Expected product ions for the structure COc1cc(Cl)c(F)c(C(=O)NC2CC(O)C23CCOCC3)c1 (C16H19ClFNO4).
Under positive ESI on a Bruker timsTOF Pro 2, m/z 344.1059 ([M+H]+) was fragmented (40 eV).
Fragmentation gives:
93.0702 / 4
95.0296 / 5
105.0702 / 7
131.0060 / 3
159.0013 / 18
161.0168 / 3
186.9962 / 100
204.0227 / 7
CCS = 176.3
